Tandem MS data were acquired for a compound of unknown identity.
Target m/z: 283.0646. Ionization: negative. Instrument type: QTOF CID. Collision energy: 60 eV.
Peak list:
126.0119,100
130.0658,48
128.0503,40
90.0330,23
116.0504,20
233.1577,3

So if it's [M-H]-, the molecule itself is 283.0646 + 1.0073 = 284.0719 Da.
Taking C16H13ClN2O from the 39 candidates at 10 ppm (+0.8 ppm error, RDBE 11).
Annotated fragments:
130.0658 C9H8N-, loss of C7H4ClNO
128.0503 C9H6N-, loss of C7H6ClNO
126.0119 C6H5ClN-, loss of C10H7NO
116.0504 C8H6N-, loss of C8H6ClNO
90.0330 C6H4N-, loss of C10H8ClNO
Cleavage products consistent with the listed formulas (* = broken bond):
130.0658 *Cc1c[nH]c2ccccc12
128.0503 *Cc1c[nH]c2ccccc12
126.0119 *Nc1cccc(Cl)c1
116.0504 *c1c[nH]c2ccccc12
It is N-(3-chlorophenyl)-2-(1H-indol-3-yl)acetamide, C16H13ClN2O; SMILES string O=C(Cc1c[nH]c2ccccc12)Nc1cccc(Cl)c1.
Other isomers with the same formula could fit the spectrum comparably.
